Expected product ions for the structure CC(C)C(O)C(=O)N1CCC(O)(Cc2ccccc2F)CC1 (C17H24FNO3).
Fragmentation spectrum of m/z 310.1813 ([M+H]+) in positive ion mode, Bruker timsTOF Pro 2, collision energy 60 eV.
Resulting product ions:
83.030 ... 9
103.055 ... 7
109.045 ... 100 "C7H6F+"
115.055 ... 9 "C9H7+"
123.061 ... 14 "C8H8F+"
127.055 ... 17
133.046 ... 26 "C9H6F+"
135.048 ... 9
135.061 ... 21 "C9H8F+"
146.053 ... 26 "C10H7F+"
147.061 ... 25 "C10H8F+"
150.072 ... 9 "C9H9FN+"
159.061 ... 8 "C11H8F+"
160.069 ... 11 "C11H9F+"
176.088 ... 9 "C11H11FN+"
Collision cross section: 173.4
